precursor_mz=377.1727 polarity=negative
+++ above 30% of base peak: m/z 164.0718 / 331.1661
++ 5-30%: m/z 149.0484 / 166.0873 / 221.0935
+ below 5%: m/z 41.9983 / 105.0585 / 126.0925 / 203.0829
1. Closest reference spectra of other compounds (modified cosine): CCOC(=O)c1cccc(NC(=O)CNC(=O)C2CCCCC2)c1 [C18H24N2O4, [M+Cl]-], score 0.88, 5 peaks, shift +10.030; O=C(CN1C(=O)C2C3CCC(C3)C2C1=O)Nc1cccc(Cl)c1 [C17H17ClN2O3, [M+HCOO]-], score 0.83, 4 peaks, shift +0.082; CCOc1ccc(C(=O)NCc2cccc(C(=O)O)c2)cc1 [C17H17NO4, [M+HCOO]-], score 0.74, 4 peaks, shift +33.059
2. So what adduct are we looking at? [M+HCOO]-
3. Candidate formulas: C18H24N2O4 (+2.7 ppm), C17H29ClO4 (-2.8 ppm), C16H26F2N2OS (+3.3 ppm); 17 CHNOPSFCl formulas within 5 ppm
4. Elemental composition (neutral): C18H24N2O4
5. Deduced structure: COC(=O)c1ccc(NC(=O)CNC(=O)C2CCCCC2)c(C)c1
6. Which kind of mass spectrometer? Orbitrap ID-X
7. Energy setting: merged NCE 15/20/60
